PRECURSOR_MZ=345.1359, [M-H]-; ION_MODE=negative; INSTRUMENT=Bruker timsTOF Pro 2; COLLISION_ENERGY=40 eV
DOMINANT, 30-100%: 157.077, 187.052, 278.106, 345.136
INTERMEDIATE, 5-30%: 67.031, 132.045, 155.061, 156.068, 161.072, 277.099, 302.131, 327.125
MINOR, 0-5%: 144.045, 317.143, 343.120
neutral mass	346.1430
candidate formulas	C20H18N4O2 (+0.6 ppm), C16H27Cl2F3 (-2.9 ppm), C18H17F3N4 (+7.6 ppm), C8H15F5N10 (+8.8 ppm), C10H21F3N6O2S (+9.5 ppm); 72 CHNOPSFCl formulas within 10 ppm
formula	C20H18N4O2
fragments	278.106 C17H14N2O2-, 187.052 C10H7N2O2-, 157.077 C10H9N2-
rdbe	14
smiles	O=C(Nc1ccc2c(c1)C(=O)NCC2)c1ccc(Cn2ccnc2)cc1
